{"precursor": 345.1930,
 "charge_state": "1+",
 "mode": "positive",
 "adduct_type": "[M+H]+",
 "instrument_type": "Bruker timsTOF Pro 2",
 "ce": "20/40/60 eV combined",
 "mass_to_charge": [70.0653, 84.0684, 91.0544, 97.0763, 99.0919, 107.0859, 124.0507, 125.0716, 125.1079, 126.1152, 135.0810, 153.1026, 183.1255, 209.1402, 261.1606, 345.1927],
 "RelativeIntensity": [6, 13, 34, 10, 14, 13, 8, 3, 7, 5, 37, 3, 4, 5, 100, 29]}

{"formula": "C18H24N4O3", "smiles": "Cc1ccc(OC(C)C(=O)N2CCN(Cc3noc(C)n3)CC2)cc1", "name": "1-{4-[(5-methyl-1,2,4-oxadiazol-3-yl)methyl]piperazin-1-yl}-2-(4-methylphenoxy)propan-1-one"}
